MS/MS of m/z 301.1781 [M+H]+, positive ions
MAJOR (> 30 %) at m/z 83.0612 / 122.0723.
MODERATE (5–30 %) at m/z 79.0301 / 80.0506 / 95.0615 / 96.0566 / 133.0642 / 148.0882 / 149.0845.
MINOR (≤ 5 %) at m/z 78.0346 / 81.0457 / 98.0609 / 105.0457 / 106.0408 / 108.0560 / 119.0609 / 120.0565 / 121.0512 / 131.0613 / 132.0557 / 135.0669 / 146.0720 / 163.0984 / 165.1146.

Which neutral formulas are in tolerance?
C13H25N4O2P (-2.3 ppm), C15H20N6O (+3.2 ppm), C10H26FN4O3P (-6.1 ppm), C14H24N2O5 (+7.7 ppm); 22 CHNOPSFCl formulas within 10 ppm
What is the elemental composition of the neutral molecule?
C15H20N6O
Which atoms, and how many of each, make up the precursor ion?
C15H21N6O+
Which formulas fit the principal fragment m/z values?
148.0882 C8H10N3+; 122.0723 C6H8N3+; 95.0615 C5H7N2+; 83.0612 C4H7N2+; 79.0301 C4H3N2+
Which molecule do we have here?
3-(4-methyl-1H-pyrazol-1-yl)-1-[4-(pyrimidin-2-yl)piperazin-1-yl]propan-1-one
Give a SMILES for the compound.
Cc1cnn(CCC(=O)N2CCN(c3ncccn3)CC2)c1
Which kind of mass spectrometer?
Bruker timsTOF Pro 2
Energy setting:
60 eV
CCS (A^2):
174.8
